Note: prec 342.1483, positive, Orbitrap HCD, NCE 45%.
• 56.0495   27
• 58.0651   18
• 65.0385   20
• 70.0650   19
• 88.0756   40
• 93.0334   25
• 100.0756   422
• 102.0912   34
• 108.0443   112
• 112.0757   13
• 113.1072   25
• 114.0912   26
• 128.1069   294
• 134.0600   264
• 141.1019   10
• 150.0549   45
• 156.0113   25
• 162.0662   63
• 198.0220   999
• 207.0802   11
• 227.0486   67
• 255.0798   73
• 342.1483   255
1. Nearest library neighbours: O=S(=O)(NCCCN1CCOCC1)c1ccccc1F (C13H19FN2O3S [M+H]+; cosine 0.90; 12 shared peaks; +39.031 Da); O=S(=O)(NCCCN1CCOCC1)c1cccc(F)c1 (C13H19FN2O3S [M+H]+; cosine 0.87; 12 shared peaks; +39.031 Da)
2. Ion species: [M+H]+
3. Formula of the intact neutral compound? C15H23N3O4S
4. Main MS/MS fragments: 198.0220 C8H8NO3S+, 128.1069 C7H14NO+, 100.0756 C5H10NO+
5. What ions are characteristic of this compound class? 100.0756 = methylene-morpholinium
6. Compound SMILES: C1COCCN1CCCNS(=O)(=O)c1ccc(NC(C)=O)cc1
